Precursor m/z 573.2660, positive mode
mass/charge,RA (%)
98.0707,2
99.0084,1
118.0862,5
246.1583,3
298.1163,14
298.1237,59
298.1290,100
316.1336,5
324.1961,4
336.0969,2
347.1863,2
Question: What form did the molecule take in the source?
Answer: [2M+Na]+
Question: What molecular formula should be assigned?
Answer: C13H17N5O2
Question: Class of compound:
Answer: Organoheterocyclic compounds > Imidazopyrimidines
Question: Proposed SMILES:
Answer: Cc1cn2c(nc3c2c(=O)n(CC(C)C)c(=O)n3C)[nH]1
Question: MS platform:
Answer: Bruker timsTOF Pro 2
Question: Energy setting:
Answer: 20/40/60 eV combined
Question: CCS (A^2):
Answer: 242.3
